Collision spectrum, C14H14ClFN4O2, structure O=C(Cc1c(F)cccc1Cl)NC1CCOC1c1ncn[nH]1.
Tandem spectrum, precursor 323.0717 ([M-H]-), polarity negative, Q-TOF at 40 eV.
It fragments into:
98.036,103 153.078,1000 166.008,110
